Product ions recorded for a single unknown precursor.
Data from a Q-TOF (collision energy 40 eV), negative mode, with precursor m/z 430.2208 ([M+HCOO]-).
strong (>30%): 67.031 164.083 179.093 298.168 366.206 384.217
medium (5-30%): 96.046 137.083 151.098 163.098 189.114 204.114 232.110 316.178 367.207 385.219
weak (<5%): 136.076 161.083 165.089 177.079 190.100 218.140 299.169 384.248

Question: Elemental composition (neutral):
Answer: C19H27N7O2
Question: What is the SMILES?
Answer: CN(C)c1cc(N2CC(O)CC2CNC(=O)C2CC(n3ccnc3)C2)ncn1
